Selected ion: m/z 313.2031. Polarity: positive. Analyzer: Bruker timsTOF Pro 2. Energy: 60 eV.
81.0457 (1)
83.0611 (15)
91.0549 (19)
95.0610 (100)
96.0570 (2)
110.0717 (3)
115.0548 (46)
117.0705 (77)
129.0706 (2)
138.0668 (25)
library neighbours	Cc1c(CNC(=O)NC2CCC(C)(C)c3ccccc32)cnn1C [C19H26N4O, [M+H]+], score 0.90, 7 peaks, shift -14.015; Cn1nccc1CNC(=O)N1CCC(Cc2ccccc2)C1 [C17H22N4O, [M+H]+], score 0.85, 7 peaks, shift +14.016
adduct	[M+H]+
candidate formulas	C18H24N4O (+2.6 ppm), C17H29ClN2O (-3.3 ppm), C18H32S2 (+4.1 ppm), C12H26F2N4O3 (-4.7 ppm), C17H28O5 (+6.9 ppm); 19 CHNOPSFCl formulas within 10 ppm
formula	C18H24N4O
fragments	138.0668 C6H8N3O+, 117.0705 C9H9+, 115.0548 C9H7+, 110.0717 C5H8N3+, 95.0610 C5H7N2+, 91.0549 C7H7+, 83.0611 C4H7N2+
groups	urea; benzene ring; pyrazole
smiles	CC(C)c1ccc2c(c1)C(NC(=O)NCc1ccnn1C)CC2
